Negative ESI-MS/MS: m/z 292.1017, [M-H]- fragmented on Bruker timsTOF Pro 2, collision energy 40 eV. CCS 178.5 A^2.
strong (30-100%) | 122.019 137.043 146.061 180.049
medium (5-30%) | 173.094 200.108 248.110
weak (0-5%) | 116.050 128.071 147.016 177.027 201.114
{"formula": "C15H19NO3S", "smiles": "CSCc1ccc(C(=O)N2CCC(C)(C(=O)O)C2)cc1", "name": "3-methyl-1-{4-[(methylsulfanyl)methyl]benzoyl}pyrrolidine-3-carboxylic acid"}
